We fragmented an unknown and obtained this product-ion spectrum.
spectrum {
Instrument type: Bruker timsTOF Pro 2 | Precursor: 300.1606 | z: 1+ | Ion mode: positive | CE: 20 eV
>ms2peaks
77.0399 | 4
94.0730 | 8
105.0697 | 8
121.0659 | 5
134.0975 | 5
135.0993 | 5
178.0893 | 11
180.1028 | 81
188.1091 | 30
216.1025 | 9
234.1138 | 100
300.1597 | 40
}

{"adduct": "[M+H]+", "fragments": "234.1138 C13H16NO3+; 216.1025 C13H14NO2+; 188.1091 C12H14NO+; 180.1028 C10H14NO2+; 178.0893 C10H12NO2+", "formula": "C18H21NO3", "rdbe": "9", "smiles": "O=C(O)CN(CCc1ccccc1)C(=O)C1CC2C=CC1C2", "name": "2-(1-{bicyclo[2.2.1]hept-5-en-2-yl}-N-(2-phenylethyl)formamido)acetic acid"}
